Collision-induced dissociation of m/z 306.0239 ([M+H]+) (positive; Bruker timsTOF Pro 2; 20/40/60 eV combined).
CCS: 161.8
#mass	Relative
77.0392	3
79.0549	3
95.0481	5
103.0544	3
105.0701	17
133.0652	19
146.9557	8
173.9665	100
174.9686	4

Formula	C13H12BrN3O
Fragments	173.9665 C4H5BrN3+, 133.0652 C9H9O+, 105.0701 C8H9+, 95.0481 C6H7O+, 77.0392 C6H5+
Rdbe	9
Smiles	Brc1cncnc1NC1CCOc2ccccc21
